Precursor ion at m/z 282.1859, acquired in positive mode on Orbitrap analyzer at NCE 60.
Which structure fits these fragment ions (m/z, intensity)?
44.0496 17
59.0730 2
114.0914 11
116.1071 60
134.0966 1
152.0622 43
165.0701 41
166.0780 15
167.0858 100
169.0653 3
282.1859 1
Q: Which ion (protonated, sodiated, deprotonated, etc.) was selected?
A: [M+H]+
Q: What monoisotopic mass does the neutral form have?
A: 281.1780
Q: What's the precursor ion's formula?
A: C19H24NO+
Q: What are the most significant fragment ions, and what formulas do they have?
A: 167.0858 C13H11+, 165.0701 C13H9+, 116.1071 C6H14NO+
Q: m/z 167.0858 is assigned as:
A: C13H11+
Q: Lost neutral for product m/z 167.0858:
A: C6H13NO
Q: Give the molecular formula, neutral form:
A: C19H23NO
Q: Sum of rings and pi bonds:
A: 9
Q: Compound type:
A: Benzene and substituted derivatives / Diphenylmethanes
Q: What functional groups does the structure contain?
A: tertiary amine, benzene ring, piperidine
Q: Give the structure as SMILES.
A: CN1CCC(OC(c2ccccc2)c2ccccc2)CC1
Q: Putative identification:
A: diphenylpyraline
